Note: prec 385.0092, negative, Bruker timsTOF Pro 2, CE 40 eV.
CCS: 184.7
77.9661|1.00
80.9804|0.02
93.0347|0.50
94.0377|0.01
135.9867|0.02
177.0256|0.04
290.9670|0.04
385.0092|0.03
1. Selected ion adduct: [M-H]-
2. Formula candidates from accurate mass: C15H15ClN2O4S2 (+0.8 ppm), C11H14O13S (+2.5 ppm), C16H14Cl2FN2O2P (+2.8 ppm), C11H13F6O4PS (-3.0 ppm), C10H19Cl2F2N2O3PS (-8.9 ppm); 234 CHNOPSFCl formulas within 10 ppm
3. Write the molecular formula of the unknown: C15H15ClN2O4S2
4. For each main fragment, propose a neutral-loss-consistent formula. 290.9670 C9H8ClN2O3S2-, 93.0347 C6H5O-, 77.9661 NO2S-
5. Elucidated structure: NS(=O)(=O)c1sc(Cl)cc1C(=O)N1CC(COc2ccccc2)C1
6. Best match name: 5-chloro-3-[3-(phenoxymethyl)azetidine-1-carbonyl]thiophene-2-sulfonamide
